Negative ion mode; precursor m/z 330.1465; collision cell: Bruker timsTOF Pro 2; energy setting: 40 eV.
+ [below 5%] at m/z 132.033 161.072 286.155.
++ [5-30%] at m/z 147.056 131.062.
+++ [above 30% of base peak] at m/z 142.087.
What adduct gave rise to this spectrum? [M-H]-. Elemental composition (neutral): C17H21N3O4. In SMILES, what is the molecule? Cn1c(=O)n(CC(=O)NC2(C(=O)O)CCCCC2)c2ccccc21. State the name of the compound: 1-[2-(3-methyl-2-oxo-2,3-dihydro-1H-1,3-benzodiazol-1-yl)acetamido]cyclohexane-1-carboxylic acid.
